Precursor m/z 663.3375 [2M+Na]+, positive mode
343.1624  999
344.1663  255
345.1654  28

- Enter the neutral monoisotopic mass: 320.1736
- Chemical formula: C17H24N2O4
- Annotate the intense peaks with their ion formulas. 343.1624 C17H24N2NaO4+
- Which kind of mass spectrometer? Bruker timsTOF Pro 2
- Collision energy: 60 eV
- CCS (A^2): 247.6
